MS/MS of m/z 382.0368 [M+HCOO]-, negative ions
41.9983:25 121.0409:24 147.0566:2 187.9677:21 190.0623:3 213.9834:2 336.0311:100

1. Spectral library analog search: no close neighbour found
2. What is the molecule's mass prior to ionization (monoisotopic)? 337.0385
3. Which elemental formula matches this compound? C15H13Cl2N3O2
4. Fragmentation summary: 336.0311 C15H12Cl2N3O2-; 190.0623 C9H8N3O2-; 187.9677 C7H4Cl2NO-; 121.0409 C6H5N2O-; 41.9983 CNO-
5. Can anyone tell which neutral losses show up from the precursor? CH2O2 (formic acid from the adduct) to 336.0311
6. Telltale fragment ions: 41.9983 = cyanate
7. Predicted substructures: amide, benzene ring, pyridine, aryl chloride
8. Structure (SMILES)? O=C(NCCNC(=O)c1ccc(Cl)c(Cl)c1)c1ccncc1
9. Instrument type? Orbitrap ID-X, MSn scans merged into one pseudo-MS2
10. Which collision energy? NCE 15/20/40/60 merged
